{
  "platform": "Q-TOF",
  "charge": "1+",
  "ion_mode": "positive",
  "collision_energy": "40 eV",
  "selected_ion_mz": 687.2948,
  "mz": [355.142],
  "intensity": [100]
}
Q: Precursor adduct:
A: [2M+Na]+
Q: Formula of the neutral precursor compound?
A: C21H20N2O2
Q: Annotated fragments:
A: 355.142 C21H20N2NaO2+
